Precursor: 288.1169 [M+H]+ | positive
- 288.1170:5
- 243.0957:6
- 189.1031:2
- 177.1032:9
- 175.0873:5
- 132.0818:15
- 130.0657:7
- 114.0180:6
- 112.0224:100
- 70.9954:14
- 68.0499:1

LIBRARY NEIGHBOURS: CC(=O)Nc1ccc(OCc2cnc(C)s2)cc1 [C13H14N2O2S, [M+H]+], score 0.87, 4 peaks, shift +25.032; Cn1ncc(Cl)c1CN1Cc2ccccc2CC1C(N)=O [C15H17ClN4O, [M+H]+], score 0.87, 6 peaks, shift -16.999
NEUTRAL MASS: 287.1092
FORMULA: C15H17N3OS
NEUTRAL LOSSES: CH3NO (formamide (or NH3 + CO)) to 243.0957
RDBE: 9
GROUPS: amide, tertiary amine, benzene ring, thiazole
SMILES: Cc1ncc(CN2Cc3ccccc3CC2C(N)=O)s1
INSTRUMENT: Bruker timsTOF Pro 2
COLLISION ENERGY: stepped 20/40/60 eV
CCS: 164.5
